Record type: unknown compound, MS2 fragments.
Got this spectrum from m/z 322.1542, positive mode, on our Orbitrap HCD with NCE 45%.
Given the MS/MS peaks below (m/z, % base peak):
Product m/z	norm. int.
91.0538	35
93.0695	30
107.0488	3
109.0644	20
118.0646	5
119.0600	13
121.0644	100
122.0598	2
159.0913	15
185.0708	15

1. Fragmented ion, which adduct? [M+H]+
2. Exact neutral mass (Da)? 321.1477
3. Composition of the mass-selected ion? C19H20N3O2+
4. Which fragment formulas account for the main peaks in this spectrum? 121.0644 C8H9O+; 93.0695 C7H9+; 91.0538 C7H7+
5. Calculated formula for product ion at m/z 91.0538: C7H7+
6. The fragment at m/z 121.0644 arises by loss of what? C11H11N3O
7. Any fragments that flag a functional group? 91.0538 = benzyl/tropylium
8. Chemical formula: C19H19N3O2
9. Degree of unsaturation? 12
10. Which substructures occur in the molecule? amide, methoxy, benzene ring, pyrazole
11. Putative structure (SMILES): COc1ccccc1CNC(=O)c1cc(C)nn1-c1ccccc1
